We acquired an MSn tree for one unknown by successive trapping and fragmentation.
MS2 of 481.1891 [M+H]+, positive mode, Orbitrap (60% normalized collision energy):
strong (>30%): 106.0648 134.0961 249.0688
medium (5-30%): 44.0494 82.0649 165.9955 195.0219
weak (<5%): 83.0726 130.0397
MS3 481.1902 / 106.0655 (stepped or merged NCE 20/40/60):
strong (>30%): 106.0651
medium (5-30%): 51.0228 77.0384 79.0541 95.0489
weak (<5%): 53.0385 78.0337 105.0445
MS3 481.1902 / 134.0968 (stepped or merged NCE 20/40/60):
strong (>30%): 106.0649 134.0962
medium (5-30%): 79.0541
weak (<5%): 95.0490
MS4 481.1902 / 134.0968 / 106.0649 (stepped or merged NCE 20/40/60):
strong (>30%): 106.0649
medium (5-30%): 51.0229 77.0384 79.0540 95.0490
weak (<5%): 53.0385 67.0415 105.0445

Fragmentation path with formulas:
C25H29N4O4S+, minus C18H21N3O4S gives C7H8N+
C25H29N4O4S+, minus C16H17N3O4S gives C9H12N+, minus C2H4 gives C7H8N+
{"formula": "C25H28N4O4S", "smiles": "CC(NC(=O)C1CCN(S(=O)(=O)c2ccc(C#N)cc2)CC1)C(=O)N1CCCc2ccccc21", "name": "1-(4-CYANOBENZENESULFONYL)-N-[1-OXO-1-(1,2,3,4-TETRAHYDROQUINOLIN-1-YL)PROPAN-2-YL]PIPERIDINE-4-CARBOXAMIDE"}
